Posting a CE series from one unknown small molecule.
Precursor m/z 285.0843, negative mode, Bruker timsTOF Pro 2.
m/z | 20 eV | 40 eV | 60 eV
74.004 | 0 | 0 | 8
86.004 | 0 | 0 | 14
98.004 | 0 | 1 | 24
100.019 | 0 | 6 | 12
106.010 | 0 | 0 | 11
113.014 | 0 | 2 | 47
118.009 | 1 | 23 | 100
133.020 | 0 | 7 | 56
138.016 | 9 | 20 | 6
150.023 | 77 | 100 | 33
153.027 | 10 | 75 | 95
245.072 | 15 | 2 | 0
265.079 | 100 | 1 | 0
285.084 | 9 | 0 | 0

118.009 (C7HFN-) becomes the base peak at high energy, while 265.079 (C16H10FN2O-) holds that role at low energy.
Q: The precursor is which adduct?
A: [M-H]-
Q: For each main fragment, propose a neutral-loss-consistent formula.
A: 265.079 C16H10FN2O-; 245.072 C16H9N2O-; 153.027 C7H3F2N2-; 138.016 C7H2F2N-; 133.020 C7H2FN2-; 118.009 C7HFN-; 113.014 C7HN2-; 106.010 C6HFN-
Q: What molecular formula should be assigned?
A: C16H12F2N2O
Q: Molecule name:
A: 3,5-difluoro-4-{[(1R,2S)-2-hydroxy-2,3-dihydro-1H-inden-1-yl]amino}benzonitrile
Q: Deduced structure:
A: c12ccccc1C(Nc1c(F)cc(C#N)cc1F)C(O)C2
